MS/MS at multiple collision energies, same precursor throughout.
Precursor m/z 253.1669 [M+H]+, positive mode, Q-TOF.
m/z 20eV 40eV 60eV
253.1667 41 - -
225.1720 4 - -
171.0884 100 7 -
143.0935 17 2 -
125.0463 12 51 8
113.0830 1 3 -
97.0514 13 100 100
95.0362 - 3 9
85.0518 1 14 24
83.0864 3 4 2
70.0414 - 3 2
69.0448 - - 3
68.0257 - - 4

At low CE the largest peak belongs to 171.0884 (C6H11N4O2+); by high CE, 97.0514 (C3H5N4+) is largest.
Fragments: 171.0884 C6H11N4O2+, 143.0935 C5H11N4O+, 125.0463 C4H5N4O+, 97.0514 C3H5N4+, 85.0518 C2H5N4+
Formula: C12H20N4O2
Smiles: CCOCC(=O)Nc1ncn(C2CCCCC2)n1
